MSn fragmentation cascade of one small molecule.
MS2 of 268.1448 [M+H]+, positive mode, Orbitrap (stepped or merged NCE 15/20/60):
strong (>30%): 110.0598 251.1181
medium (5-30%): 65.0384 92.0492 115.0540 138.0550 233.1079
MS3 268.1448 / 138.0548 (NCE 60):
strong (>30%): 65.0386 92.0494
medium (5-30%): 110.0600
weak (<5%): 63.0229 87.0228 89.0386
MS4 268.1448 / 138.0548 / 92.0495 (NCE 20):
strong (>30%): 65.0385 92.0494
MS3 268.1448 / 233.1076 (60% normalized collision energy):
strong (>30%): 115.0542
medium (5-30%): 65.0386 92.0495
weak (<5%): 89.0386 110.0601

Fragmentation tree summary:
C16H18N3O+, minus H5NO gives C16H13N2+
FORMULA	C16H17N3O
SMILES	Cc1cccc(C(=O)NC2Cc3ccccc3C2N)n1
